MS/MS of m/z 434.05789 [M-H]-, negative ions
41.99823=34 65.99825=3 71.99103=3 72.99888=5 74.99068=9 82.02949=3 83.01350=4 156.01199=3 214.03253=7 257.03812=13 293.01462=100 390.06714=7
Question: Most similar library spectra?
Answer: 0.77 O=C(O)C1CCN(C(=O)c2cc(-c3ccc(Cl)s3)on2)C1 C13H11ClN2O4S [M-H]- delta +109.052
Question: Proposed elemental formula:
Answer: C19H18ClN3O5S
Question: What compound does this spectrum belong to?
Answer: cloxacillin
Question: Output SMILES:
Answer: Cc1onc(-c2ccccc2Cl)c1C(=O)NC1C(=O)N2C1SC(C)(C)C2C(=O)O
Question: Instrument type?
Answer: Orbitrap ID-X, MSn scans merged into one pseudo-MS2
Question: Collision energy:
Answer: merged NCE 15/20/40/60
